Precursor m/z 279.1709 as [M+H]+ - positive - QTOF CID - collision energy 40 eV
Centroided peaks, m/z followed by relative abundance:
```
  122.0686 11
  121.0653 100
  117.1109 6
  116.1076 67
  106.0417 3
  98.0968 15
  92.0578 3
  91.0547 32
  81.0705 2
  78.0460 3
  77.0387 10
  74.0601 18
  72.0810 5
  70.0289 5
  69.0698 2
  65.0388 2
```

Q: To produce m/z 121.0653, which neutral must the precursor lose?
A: C7H14N2O2
Q: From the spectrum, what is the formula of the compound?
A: C15H22N2O3
Q: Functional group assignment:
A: methoxy; urea; benzene ring; morpholine
Q: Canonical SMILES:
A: CCC1CN(C(=O)NCc2cccc(OC)c2)CCO1
Q: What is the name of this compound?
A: 2-ethyl-N-[(3-methoxyphenyl)methyl]morpholine-4-carboxamide
